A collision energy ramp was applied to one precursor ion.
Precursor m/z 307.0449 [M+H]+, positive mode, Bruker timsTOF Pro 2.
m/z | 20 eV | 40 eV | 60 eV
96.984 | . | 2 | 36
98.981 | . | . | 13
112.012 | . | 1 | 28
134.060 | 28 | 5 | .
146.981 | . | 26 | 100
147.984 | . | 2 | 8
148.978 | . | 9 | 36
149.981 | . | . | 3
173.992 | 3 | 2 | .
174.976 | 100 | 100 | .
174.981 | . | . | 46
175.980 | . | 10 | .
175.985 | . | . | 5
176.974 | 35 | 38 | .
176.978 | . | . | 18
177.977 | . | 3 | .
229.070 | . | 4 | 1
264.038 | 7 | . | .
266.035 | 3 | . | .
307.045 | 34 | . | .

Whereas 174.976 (C7H2ClF2O+) is the most intense fragment under gentle conditions, 146.981 (C6H2ClF2+) prevails under harsh ones.
Annotated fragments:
174.976 C7H2ClF2O+; 146.981 C6H2ClF2+; 134.060 C8H8NO+; 112.012 C6H2F2+
So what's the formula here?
C15H9ClF2N2O
Structure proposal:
N#CCc1ccccc1NC(=O)c1cc(F)c(F)cc1Cl
